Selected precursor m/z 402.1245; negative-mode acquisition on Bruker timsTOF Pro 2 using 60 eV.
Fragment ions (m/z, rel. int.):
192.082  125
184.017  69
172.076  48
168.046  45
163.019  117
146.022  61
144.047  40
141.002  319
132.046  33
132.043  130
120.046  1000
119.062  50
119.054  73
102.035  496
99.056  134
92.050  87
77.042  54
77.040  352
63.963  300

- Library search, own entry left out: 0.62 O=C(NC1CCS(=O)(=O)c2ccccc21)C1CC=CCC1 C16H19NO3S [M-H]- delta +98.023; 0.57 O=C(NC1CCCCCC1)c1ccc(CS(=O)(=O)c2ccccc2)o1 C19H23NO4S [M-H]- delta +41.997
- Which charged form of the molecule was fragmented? [M-H]-
- Candidate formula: C18H21N5O4S
- Which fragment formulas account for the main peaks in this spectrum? 120.046 C7H6NO-, 102.035 C7H4N-, 77.040 C6H5-
- Note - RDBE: 11
- So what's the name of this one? N-{2-[3-(but-3-yn-1-yl)-3H-diazirin-3-yl]ethyl}-3-[(3-oxopiperazin-1-yl)sulfonyl]benzamide
- Assigned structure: C#CCCC1(CCNC(=O)c2cccc(S(=O)(=O)N3CCNC(=O)C3)c2)N=N1
